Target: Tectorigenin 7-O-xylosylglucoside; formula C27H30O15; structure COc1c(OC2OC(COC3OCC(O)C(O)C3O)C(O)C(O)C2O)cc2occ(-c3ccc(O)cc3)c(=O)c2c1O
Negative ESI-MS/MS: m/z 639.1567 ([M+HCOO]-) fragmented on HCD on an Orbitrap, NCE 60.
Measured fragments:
240.0427 Th, 2 (C14H8O4-)
283.0251 Th, 3 (C15H7O6-)
284.0327 Th, 100 (C15H8O6-)
299.0562 Th, 14 (C16H11O6-)
